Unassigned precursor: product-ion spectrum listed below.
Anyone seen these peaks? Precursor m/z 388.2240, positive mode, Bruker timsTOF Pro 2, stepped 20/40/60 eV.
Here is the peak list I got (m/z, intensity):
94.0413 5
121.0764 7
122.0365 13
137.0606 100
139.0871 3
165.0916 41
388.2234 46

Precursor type [M+H]+; M(neutral) = 388.2240 - 1.0073 = 387.2167 Da.
formula_candidates=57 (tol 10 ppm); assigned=C21H29N3O4; error=+2.4 ppm; rdbe=9
My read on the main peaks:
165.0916 C10H13O2+, loss of C11H17N3O2
137.0606 C8H9O2+, loss of C13H21N3O2
121.0764 C7H9N2+, loss of C14H21NO4
Taken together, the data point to CCOc1ccc(CNC(=O)C2CCOC2c2ccnn2C(C)C)cc1OC (C21H29N3O4).
